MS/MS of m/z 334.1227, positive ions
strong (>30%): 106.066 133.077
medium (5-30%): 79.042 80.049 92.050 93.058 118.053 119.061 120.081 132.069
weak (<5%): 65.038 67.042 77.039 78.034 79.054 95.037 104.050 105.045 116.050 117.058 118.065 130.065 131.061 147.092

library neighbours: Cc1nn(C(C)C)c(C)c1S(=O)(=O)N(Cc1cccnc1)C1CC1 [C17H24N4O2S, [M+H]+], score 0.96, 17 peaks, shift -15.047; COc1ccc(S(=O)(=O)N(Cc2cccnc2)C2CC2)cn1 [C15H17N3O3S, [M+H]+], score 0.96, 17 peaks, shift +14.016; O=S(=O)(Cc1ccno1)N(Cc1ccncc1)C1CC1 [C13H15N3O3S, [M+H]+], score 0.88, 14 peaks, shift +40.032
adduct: [M+H]+
candidate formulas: C16H19N3O3S (+2.1 ppm), C11H25FNO5PS (-6.3 ppm), C9H22ClFN5O3P (+6.4 ppm), C11H23ClF2N3O2P (-9.1 ppm), C13H21Cl2N5O (+9.3 ppm); 68 CHNOPSFCl formulas within 10 ppm
formula: C16H19N3O3S
fragments: 133.077 C8H9N2+, 132.069 C8H8N2+, 119.061 C7H7N2+, 106.066 C7H8N+, 93.058 C6H7N+, 92.050 C6H6N+, 80.049 C5H6N+, 79.042 C5H5N+
smiles: O=S(=O)(c1ccc(OCC)nc1)N(Cc1cccnc1)C1CC1
instrument: Bruker timsTOF Pro 2
collision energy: 60 eV
ccs: 182.2
